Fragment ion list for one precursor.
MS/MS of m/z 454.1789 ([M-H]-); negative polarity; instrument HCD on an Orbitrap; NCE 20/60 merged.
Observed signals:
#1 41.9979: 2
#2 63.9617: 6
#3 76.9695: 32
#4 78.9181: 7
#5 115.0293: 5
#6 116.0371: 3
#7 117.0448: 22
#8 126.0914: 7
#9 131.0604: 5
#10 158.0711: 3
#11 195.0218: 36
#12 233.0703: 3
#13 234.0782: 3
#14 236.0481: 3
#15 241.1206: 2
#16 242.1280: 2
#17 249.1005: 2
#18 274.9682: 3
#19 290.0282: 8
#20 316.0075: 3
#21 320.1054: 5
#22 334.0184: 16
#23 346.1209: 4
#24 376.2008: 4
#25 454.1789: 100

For [M-H]- the neutral molecule weighs 454.1789 + 1.0073 = 455.1862.
The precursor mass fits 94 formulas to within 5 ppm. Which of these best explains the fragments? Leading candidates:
C17H26FN9O3S -0.3 ppm, 77%
C18H30N7O3PS -1.5 ppm, 79%
C24H29N3O4S -3.7 ppm, 80%
Going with C24H29N3O4S here - most fragments fit it, -3.7 ppm off, RDBE 12.
Fragment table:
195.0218 C8H7N2O2S-, loss of C16H21NO2
131.0604 C8H7N2-, loss of C16H21NO4S
126.0914 C7H12NO-, loss of C17H16N2O3S
117.0448 C7H5N2-, loss of C17H23NO4S
115.0293 C7H3N2-, loss of C17H25NO4S
76.9695 CHO2S-, loss of C23H27N3O2
63.9617 O2S-, loss of C24H28N3O2
Fragment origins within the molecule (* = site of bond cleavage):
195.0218 *N=C(*)c1cccc(NS(C)(=O)=O)c1
126.0914 *N(*)C(=O)C1CCCCC1
76.9695 *S(C)(=O)=O
Candidate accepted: C1CCCCC1C(=O)N1N=C(c2cccc(NS(C)(=O)=O)c2)CC1c1ccc(OC)cc1, C24H29N3O4S.
